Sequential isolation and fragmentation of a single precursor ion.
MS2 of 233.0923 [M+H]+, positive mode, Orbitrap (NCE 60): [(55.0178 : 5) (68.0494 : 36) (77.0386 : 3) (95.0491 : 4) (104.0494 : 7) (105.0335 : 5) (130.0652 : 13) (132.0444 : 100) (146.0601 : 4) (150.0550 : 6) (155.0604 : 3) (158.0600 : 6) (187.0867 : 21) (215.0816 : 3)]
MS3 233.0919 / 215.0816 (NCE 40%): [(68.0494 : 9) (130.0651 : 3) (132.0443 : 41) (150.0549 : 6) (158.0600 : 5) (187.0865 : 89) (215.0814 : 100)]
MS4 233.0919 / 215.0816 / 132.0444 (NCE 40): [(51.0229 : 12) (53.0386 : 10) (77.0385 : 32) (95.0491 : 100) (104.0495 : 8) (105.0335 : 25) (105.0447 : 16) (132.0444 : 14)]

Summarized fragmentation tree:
C12H13N2O3+, minus H2O gives C12H11N2O2+
{"formula": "C12H12N2O3", "smiles": "Cn1c(CCC(=O)O)nc2ccccc2c1=O", "name": "3-(3-methyl-4-oxo-3,4-dihydroquinazolin-2-yl)propanoic acid"}
